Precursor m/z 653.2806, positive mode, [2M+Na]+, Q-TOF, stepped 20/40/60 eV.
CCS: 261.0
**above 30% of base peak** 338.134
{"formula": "C16H20F3NO2", "precursor_ion": "C32H40F6N2NaO4+"}
